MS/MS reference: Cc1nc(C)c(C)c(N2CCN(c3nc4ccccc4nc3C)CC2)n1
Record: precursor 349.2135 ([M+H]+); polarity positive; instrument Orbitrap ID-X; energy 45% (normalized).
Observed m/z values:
Intense (30-100%): [164.1180 [C9H14N3+], 212.1181 [C13H14N3+]]
Moderate (5-30%): [137.1071, 186.1024 [C11H12N3+], 349.2127 [C20H25N6+]]
Faint (0-5%): [123.0915 [C7H11N2+]]
